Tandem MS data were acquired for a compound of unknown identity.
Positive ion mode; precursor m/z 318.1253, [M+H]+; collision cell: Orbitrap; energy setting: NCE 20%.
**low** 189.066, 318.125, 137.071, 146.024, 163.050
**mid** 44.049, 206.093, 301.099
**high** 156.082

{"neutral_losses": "H3N (ammonia) to 301.099", "formula": "C16H16FN3O3", "groups": "amide, urea, benzene ring, aryl fluoride", "smiles": "NC(=O)c1cccc(NC(=O)NCCOc2ccc(F)cc2)c1"}
